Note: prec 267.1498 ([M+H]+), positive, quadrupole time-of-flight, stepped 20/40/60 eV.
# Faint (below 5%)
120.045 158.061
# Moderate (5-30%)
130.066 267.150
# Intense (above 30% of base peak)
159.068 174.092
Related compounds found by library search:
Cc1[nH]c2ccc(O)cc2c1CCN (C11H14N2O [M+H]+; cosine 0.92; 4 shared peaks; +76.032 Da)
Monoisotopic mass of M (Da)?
266.1419
Which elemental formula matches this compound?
C17H18N2O
Can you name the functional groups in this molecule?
nitrile, benzene ring, pyridine
Putative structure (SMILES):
CCc1cc(OCC2(CC#N)CC2)c2ccccc2n1
